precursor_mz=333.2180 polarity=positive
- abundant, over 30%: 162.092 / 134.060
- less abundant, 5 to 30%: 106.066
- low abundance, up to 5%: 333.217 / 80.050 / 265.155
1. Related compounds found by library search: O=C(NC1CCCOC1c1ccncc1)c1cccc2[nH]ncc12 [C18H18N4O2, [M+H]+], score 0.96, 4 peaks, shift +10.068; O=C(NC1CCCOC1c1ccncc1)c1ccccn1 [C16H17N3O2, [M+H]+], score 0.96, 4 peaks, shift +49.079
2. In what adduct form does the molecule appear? [M+H]+
3. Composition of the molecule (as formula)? C19H28N2O3
4. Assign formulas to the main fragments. 162.092 C10H12NO+; 134.060 C8H8NO+; 106.066 C7H8N+
5. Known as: 2-(cyclopentyloxy)-N-[(2R,3S)-2-(pyridin-4-yl)oxan-3-yl]butanamide
6. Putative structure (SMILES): C1(OC(CC)C(=O)NC2CCCOC2c2ccncc2)CCCC1
7. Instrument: Bruker timsTOF Pro 2
8. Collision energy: stepped 20/40/60 eV
9. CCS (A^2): 184.6
